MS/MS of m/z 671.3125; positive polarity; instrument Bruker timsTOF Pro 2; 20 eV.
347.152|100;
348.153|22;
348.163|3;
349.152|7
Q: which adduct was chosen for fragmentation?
[2M+Na]+
neutral_monoisotopic_mass:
324.1620
Formula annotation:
C15H24N4O2S
